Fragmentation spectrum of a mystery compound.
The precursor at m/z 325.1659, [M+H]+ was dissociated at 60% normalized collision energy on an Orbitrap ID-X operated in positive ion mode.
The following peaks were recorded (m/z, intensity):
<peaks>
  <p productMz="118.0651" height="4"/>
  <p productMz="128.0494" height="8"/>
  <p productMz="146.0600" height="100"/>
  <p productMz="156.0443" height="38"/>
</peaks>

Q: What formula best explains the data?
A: C18H20N4O2
Q: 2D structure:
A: C1CC(N2CCNC2=O)CCN1C(=O)c1cncc2ccccc12
